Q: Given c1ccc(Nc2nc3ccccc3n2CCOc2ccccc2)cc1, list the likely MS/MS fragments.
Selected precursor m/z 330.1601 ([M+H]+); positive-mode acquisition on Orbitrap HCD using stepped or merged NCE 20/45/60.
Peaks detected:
LARGE (over 30%): 330.160 [C21H20N3O+] 133.063 [C7H7N3+] 208.087 [C13H10N3+]. MEDIUM (5 to 30%): 209.095 [C13H11N3+] 105.070 [C8H9+] 236.118 [C15H14N3+] 210.103 [C13H12N3+]. SMALL (up to 5%): 121.065 [C8H9O+] 91.054 [C7H7+] 119.060 [C7H7N2+] 93.070 [C7H9+] 95.049 [C6H7O+].
